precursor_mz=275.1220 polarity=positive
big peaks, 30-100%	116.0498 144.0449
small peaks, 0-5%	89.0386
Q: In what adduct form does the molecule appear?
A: [M+H]+
Q: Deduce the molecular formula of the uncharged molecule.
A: C15H18N2OS
Q: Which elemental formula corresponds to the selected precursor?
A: C15H19N2OS+
Q: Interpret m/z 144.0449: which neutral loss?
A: C6H13NS
Q: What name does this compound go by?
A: 6-(2,3-dimethylthiomorpholine-4-carbonyl)-1H-indole
Q: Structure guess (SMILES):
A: C1(C)C(C)SCCN1C(=O)c1ccc2cc[nH]c2c1
Q: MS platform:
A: Bruker timsTOF Pro 2
Q: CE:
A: 40 eV
Q: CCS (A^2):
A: 163.7
